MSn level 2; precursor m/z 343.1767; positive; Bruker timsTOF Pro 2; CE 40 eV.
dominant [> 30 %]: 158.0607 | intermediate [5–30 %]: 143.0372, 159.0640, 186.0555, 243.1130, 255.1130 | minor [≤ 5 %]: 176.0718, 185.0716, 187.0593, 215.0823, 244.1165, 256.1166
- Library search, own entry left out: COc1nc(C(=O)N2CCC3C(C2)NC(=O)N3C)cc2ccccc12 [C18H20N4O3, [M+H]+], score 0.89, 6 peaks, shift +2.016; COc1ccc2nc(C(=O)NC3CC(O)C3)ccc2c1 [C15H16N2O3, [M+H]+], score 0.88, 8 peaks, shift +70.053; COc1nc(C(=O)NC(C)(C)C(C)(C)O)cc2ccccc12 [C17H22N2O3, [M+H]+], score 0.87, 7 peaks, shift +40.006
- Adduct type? [M+H]+
- exact_mass_neutral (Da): 342.1692
- Molecular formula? C18H22N4O3
- Exercise: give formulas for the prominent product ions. 255.1130 C15H15N2O2+, 243.1130 C14H15N2O2+, 186.0555 C11H8NO2+, 185.0716 C11H9N2O+, 158.0607 C10H8NO+
- Structural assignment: COc1nc(C(=O)N2CCCN(CC(N)=O)CC2)cc2ccccc12
